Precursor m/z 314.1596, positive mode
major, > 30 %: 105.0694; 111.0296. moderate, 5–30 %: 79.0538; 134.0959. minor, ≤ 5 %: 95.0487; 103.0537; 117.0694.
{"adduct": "[M+H]+", "formula": "C16H19N5O2", "groups": "imide; urea; benzene ring", "smiles": "N1(CCc2ccccc2)CC(=O)N(c2ncnn2C(C)C)C1=O", "instrument": "Orbitrap ID-X", "collision_energy": "60% (normalized)"}
